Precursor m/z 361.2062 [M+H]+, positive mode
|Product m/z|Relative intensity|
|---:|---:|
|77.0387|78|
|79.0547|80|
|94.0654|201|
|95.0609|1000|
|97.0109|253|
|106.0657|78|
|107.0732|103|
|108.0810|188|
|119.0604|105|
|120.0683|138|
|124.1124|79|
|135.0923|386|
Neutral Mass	360.1984
Formula	C19H28N4OS
Smiles	C1CCC(CN(C)C(=O)Cc2cccs2)C(c2cnn(C)c2)N1CC
Instrument	Bruker timsTOF Pro 2
Collision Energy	60 eV
Ccs	181.0
